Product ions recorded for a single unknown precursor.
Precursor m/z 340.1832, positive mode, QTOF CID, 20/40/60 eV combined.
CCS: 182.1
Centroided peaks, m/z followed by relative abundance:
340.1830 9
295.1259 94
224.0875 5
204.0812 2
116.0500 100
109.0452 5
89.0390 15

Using [M+H]+, the arithmetic 340.1832 - 1.0073 gives 339.1759 Da for M.
Mass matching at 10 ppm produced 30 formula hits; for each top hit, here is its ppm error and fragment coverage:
C17H23F2N3O2 +0.3 ppm, 97%
C18H27FNO2P -1.2 ppm, 97%
C20H22FN3O +3.6 ppm, 100%
Best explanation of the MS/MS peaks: C20H22FN3O (+3.6 ppm, RDBE 11).
Taking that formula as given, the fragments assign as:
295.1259 C18H16FN2O+, loss of dimethylamine or ethylamine (C2H7N)
224.0875 C15H11FN+, loss of C5H12N2O
116.0500 C8H6N+, loss of C12H17FN2O
109.0452 C7H6F+, loss of C13H17N3O; fluorobenzyl
89.0390 C7H5+, loss of C13H18FN3O
Each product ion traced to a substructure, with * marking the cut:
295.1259 *CCN(Cc1cccc(C#N)c1)C(=O)Cc1ccc(F)cc1
116.0500 *Cc1cccc(C#N)c1
109.0452 *Cc1ccc(F)cc1
Taken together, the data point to CN(C)CCN(Cc1cccc(C#N)c1)C(=O)Cc1ccc(F)cc1 (C20H22FN3O).
